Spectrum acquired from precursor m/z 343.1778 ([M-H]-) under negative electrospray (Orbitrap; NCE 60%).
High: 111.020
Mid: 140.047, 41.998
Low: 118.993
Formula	C18H24N4O3
Groups	imide; urea; benzene ring
Smiles	CCc1ccc(C(NC(=O)N2CC3(C2)NC(=O)NC3=O)C(C)C)cc1
